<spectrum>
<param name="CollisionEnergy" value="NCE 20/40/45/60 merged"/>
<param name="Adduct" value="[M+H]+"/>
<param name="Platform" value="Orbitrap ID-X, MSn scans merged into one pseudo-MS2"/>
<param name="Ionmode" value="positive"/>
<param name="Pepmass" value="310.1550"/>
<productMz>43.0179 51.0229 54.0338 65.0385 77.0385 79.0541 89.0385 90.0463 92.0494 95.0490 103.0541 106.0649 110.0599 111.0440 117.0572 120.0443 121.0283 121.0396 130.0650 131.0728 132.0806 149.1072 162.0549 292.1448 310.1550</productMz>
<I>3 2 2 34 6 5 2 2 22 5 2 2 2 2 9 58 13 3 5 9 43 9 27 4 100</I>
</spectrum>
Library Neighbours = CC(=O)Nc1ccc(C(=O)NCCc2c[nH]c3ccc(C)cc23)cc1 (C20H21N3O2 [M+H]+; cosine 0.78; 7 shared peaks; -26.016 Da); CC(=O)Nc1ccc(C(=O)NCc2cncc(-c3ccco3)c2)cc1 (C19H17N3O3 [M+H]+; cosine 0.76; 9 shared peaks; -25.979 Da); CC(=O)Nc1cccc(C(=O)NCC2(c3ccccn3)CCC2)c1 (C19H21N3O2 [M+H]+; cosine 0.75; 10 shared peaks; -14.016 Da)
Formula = C18H19N3O2
Precursor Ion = C18H20N3O2+
Fragments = 162.0549 C9H8NO2+; 149.1072 C9H13N2+; 132.0806 C9H10N+; 120.0443 C7H6NO+; 92.0494 C6H6N+
Diagnostic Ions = 77.0385 = phenyl
Smiles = CC(=O)Nc1ccc(C(=O)NCc2ccc(C3CC3)nc2)cc1
